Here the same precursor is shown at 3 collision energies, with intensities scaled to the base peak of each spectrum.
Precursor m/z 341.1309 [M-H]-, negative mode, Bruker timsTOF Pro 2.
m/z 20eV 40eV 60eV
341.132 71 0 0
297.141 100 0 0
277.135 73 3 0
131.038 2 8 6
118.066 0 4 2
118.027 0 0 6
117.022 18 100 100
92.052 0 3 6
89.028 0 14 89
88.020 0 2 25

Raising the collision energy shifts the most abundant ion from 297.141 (C18H18FN2O-) to 117.022 (C7H3NO-).
- Top-ranked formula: C19H19FN2O3
- SMILES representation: O=C(O)c1ccc(C(=O)NCC2CCCN2c2ccccc2)c(F)c1
